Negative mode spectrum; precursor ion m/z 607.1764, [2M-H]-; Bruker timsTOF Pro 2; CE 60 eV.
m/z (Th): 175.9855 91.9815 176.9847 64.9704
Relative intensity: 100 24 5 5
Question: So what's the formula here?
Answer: C12H20N2O3S2
Question: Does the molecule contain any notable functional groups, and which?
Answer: amide; sulfonamide; thiophene
Question: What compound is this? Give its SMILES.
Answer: CNS(=O)(=O)c1csc(C(=O)NC(C)C(C)(C)C)c1
